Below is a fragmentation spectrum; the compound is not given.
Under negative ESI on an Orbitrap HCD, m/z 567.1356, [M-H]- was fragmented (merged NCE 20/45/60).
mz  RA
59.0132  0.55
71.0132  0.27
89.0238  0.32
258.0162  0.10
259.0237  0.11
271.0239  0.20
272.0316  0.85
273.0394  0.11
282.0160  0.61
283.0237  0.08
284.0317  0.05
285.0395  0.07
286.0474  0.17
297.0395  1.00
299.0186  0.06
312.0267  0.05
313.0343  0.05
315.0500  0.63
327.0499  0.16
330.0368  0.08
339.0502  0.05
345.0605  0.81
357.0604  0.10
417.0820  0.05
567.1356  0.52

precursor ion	C25H27O15-
formula	C25H28O15
rdbe	12
groups	phenol, alcohol, methoxy, benzene ring
smiles	COc1cc2c(=O)c3c(O)c(C4OC(CO)C(O)C(O)C4OC4OCC(O)(CO)C4O)c(O)cc3oc2cc1O
name	Polygalaxanthone XI
reported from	Polygala tenuifolia
